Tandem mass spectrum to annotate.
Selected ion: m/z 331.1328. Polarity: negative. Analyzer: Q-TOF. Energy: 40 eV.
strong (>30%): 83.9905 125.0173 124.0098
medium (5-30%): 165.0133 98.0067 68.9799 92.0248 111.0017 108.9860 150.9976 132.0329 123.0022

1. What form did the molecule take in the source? [M-H]-
2. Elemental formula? C15H20N6OS
3. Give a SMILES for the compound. C1(C=C(C)C)C(C(=O)NCc2nc(-c3nn[nH]n3)cs2)C1(C)C
